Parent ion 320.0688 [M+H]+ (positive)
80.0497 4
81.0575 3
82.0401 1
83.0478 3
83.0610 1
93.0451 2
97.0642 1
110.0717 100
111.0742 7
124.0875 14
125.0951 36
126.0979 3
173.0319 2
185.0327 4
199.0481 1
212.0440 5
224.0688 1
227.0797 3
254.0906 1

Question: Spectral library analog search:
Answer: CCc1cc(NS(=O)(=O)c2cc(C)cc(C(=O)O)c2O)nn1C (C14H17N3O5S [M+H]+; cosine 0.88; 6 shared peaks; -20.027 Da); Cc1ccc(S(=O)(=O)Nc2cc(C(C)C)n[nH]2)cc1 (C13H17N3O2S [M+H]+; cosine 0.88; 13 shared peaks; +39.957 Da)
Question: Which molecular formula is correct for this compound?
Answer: C12H12F3N3O2S
Question: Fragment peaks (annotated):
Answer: 124.0875 C6H10N3+; 110.0717 C5H8N3+; 80.0497 C5H6N+
Question: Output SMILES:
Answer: CC(C)c1cc(NS(=O)(=O)c2cc(F)c(F)c(F)c2)[nH]n1
Question: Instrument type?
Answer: Bruker timsTOF Pro 2
Question: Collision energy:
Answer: 40 eV
Question: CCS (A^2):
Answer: 170.1
